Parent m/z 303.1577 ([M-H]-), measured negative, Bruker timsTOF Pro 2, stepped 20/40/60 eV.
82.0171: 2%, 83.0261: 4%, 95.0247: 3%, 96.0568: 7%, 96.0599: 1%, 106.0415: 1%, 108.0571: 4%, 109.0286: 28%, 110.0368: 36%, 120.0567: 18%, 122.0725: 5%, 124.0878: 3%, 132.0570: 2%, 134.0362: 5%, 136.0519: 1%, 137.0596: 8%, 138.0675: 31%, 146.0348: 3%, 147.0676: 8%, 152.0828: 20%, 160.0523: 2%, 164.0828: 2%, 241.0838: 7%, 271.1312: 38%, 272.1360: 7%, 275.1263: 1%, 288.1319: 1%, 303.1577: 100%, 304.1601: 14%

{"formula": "C14H20N6O2", "smiles": "CCOc1cncc(N2CC(OC)CC2c2nc(C)n[nH]2)n1"}
